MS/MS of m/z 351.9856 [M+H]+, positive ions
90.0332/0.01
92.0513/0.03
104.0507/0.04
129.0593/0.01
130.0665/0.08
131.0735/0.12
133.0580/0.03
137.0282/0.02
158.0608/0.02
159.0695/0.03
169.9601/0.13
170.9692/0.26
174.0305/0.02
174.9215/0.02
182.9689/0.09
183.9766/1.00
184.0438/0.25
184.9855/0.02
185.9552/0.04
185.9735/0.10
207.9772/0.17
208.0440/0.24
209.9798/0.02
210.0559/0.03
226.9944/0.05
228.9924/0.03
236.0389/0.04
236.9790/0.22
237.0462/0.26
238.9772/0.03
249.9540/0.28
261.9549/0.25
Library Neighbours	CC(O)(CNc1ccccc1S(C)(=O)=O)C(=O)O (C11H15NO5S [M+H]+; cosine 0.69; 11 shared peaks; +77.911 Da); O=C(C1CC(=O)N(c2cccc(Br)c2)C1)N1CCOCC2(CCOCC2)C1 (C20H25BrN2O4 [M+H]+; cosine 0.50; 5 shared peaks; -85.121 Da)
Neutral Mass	350.9776
Formula	C11H14BrNO5S
Groups	carboxylic acid; sulfone; alcohol; aniline nitrogen; benzene ring; aryl bromide
Smiles	CC(O)(CNc1c(Br)cccc1S(C)(=O)=O)C(=O)O
Instrument	Bruker timsTOF Pro 2
Collision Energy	40 eV
Ccs	161.3
